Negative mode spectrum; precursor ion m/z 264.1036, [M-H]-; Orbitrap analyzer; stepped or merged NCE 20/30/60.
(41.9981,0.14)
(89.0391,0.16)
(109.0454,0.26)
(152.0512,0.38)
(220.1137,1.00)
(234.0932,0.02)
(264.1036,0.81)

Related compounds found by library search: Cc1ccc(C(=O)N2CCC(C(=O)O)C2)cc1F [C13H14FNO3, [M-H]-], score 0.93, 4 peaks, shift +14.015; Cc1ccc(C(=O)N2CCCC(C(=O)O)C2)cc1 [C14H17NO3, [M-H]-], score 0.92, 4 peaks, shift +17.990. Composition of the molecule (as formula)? C14H16FNO3. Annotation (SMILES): Cc1ccc(C(=O)N2CCC(C)(C(=O)O)C2)cc1F.
